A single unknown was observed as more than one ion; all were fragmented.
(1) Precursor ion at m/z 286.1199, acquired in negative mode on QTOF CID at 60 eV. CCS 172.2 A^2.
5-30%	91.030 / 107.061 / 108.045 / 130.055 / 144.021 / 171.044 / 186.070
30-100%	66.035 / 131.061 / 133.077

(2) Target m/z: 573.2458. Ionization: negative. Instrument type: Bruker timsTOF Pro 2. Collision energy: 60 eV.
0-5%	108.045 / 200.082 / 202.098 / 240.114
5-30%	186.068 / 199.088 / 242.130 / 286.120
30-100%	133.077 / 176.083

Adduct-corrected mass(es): 287.1272 from 286.1199 as [M-H]-, 287.1265 from 573.2458 as [2M-H]-.
1. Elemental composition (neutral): C15H17N3O3
2. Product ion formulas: from the [2M-H]- precursor, 286.120 C15H16N3O3-, 242.130 C14H16N3O-, 186.068 C10H8N3O-, 176.083 C9H10N3O-, 133.077 C8H9N2-
3. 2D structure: Cc1nc(C2CC2)ncc1C(=O)NC1CC2(C(=O)O)CC12
4. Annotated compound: rac-(1R,3S,4S)-3-(2-cyclopropyl-4-methylpyrimidine-5-amido)bicyclo[2.1.0]pentane-1-carboxylic acid
